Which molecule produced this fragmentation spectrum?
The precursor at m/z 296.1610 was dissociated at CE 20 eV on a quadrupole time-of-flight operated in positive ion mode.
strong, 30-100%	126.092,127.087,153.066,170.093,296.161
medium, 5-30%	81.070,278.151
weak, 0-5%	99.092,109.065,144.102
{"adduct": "[M+H]+", "formula": "C14H21N3O4", "smiles": "CC(C)c1cc(NC(=O)NC2CCC(C(=O)O)CC2)no1"}
